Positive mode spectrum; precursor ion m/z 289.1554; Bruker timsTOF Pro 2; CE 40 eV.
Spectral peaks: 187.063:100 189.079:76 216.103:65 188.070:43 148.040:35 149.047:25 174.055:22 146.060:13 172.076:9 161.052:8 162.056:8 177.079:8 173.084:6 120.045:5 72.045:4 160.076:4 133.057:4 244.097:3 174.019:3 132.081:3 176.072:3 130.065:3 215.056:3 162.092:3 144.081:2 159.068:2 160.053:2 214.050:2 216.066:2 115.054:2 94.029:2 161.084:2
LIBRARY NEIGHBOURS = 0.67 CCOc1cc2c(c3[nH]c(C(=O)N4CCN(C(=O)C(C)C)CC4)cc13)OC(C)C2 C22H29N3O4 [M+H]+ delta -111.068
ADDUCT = [M+H]+
NEUTRAL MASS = 288.1474
FORMULA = C16H20N2O3
FRAGMENTS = 216.103 C13H14NO2+; 189.079 C11H11NO2+; 188.070 C11H10NO2+; 187.063 C11H9NO2+; 177.079 C10H11NO2+; 174.055 C10H8NO2+; 172.076 C11H10NO+; 146.060 C9H8NO+
GROUPS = amide; benzene ring; indole
NAME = 5-ethoxy-N-ethyl-2-methyl-2H,3H,8H-furo[3,2-g]indole-7-carboxamide
SMILES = CC1Cc2cc(OCC)c3cc(C(=O)NCC)[nH]c3c2O1
